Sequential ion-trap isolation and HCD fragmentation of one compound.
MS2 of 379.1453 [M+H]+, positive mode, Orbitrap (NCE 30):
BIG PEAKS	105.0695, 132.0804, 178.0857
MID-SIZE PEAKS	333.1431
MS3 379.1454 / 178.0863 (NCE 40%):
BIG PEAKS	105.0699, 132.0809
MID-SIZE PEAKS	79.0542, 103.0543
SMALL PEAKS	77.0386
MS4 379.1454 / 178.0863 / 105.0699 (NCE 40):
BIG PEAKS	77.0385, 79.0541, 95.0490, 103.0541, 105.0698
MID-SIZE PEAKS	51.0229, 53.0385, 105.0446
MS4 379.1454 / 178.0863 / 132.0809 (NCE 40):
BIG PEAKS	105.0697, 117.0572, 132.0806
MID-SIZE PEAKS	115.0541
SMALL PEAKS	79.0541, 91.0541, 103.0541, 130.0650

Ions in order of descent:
C19H21F2N2O4+, minus C9H9F2NO2 gives C10H12NO2+, minus C2H3NO2 gives C8H9+
C19H21F2N2O4+, minus C9H9F2NO2 gives C10H12NO2+, minus CH2O2 gives C9H10N+
formula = C19H20F2N2O4
smiles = O=C(CC(NCCc1ccccc1)C(=O)O)Nc1ccc(OC(F)F)cc1
